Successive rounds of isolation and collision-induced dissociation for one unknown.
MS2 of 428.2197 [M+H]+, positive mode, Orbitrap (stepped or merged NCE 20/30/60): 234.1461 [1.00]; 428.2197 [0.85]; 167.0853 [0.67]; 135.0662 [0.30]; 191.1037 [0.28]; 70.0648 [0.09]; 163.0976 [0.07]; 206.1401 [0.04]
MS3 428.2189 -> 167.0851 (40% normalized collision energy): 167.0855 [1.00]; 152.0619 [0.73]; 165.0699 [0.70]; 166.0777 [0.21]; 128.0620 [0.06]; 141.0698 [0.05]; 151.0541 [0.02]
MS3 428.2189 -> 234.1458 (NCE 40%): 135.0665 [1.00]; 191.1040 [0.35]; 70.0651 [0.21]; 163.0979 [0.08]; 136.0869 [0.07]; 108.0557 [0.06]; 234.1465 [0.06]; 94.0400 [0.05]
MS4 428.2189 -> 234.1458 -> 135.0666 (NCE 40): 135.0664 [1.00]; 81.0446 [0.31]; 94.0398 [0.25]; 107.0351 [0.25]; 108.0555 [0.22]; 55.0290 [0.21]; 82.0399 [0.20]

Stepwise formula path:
C24H26N7O+ -(C11H15N7O)-> C13H11+
C24H26N7O+ -(C14H10O)-> C10H16N7+
1. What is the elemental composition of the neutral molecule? C24H25N7O
2. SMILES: CCn1nnc2c(N3CCN(C(=O)Cc4ccc(-c5ccccc5)cc4)CC3)ncnc21
